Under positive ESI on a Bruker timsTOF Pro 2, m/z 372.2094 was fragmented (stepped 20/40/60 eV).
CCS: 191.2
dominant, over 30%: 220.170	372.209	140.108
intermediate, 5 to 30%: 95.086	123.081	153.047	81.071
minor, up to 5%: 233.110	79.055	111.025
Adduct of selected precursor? [M+H]+. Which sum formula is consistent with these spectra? C21H26FN3O2. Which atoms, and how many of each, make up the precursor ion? C21H27FN3O2+. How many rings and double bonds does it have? 10. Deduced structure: c12cc(F)ccc1oc(NC1CCC(NC(=O)C34CCC(CC3)C4)CC1)n2.
